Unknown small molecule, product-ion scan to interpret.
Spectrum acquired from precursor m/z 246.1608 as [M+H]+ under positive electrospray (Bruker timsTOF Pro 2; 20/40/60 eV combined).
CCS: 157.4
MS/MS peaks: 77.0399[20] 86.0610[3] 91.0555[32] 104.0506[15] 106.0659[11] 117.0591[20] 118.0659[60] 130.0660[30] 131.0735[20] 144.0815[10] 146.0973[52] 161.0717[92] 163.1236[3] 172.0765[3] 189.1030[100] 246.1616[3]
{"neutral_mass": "245.1528", "precursor_ion": "C14H20N3O+", "diagnostic_ions": "77.0399 = phenyl", "formula": "C14H19N3O", "rdbe": "7", "groups": "aniline nitrogen, urea, benzene ring, pyrrolidine", "smiles": "O=C(NC1CC1)N1CCC(Nc2ccccc2)C1"}
